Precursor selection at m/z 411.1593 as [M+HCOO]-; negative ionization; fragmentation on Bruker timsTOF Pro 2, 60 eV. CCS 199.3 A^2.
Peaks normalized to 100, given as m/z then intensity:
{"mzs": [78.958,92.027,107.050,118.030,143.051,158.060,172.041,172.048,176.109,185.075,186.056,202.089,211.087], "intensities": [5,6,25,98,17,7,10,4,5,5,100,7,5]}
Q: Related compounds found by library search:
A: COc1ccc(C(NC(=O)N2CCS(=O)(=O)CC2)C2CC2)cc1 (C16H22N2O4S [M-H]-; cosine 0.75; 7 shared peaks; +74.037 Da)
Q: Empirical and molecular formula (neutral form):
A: C18H26N2O4S
Q: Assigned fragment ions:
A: 186.056 C11H8NO2-; 143.051 C10H7O-; 107.050 C7H7O-
Q: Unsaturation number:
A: 7
Q: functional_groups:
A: sulfone; methoxy; urea; benzene ring
Q: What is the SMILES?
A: COc1ccc(C(NC(=O)N(CCS(C)(=O)=O)C2CC2)C2CC2)cc1
Q: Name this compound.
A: 3-cyclopropyl-1-[cyclopropyl(4-methoxyphenyl)methyl]-3-(2-methanesulfonylethyl)urea
